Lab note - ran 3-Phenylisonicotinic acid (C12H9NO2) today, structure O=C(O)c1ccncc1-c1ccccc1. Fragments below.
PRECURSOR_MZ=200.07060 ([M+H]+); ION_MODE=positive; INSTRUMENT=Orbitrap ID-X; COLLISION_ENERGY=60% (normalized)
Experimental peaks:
{"ms2": {"51.02266": 20, "78.03339": 64, "96.04395": 74, "104.04899": 32, "115.05383": 21, "117.06945": 30, "127.05379": 27, "128.06159": 100, "129.06939": 17, "144.08033": 38, "145.06431": 58, "154.06465": 72, "156.08028": 83, "172.07535": 81}}
